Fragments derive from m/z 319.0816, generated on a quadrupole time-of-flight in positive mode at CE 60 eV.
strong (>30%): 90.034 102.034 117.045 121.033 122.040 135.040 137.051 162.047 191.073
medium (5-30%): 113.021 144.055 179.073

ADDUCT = [M+H]+
NEUTRAL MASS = 318.0740
FORMULA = C12H10F4N4O2
FRAGMENTS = 179.073 C8H8FN4+, 162.047 C8H5FN3+, 144.055 C8H6N3+, 113.021 C3H4F3O+
SMILES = O=C(COCC(F)(F)F)Nc1nc(-c2ccccc2F)n[nH]1
